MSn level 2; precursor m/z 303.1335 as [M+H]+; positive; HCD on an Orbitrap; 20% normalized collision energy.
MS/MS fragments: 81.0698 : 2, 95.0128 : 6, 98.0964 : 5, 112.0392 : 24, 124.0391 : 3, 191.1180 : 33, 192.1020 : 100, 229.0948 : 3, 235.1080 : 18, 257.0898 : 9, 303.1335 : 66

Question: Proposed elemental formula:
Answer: C16H18N2O4
Question: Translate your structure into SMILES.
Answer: O=C(NC1CCCCC1NC(=O)c1ccco1)c1ccco1
Question: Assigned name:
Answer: N-[2-(2-furoylamino)cyclohexyl]-2-furamide
